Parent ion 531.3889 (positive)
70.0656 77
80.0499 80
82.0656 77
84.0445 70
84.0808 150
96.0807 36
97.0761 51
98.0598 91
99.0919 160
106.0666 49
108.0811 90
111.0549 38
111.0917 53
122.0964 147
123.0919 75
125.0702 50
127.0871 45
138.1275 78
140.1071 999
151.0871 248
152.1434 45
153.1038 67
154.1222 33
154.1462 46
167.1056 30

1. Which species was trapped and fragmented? [2M+H]+
2. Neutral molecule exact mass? 265.1903
3. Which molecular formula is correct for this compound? C13H23N5O
4. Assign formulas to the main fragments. 151.0871 C8H11N2O+; 99.0919 C5H11N2+; 98.0598 C5H8NO+; 84.0808 C5H10N+; 80.0499 C5H6N+
5. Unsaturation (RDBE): 5
6. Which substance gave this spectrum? 3-methyl-1-[1-(3-methylbutyl)-1H-1,2,3-triazole-4-carbonyl]piperazine
7. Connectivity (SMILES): CC(C)CCn1cc(C(=O)N2CCNC(C)C2)nn1
8. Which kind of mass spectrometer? Bruker timsTOF Pro 2
9. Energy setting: 60 eV
10. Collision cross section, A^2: 256.1
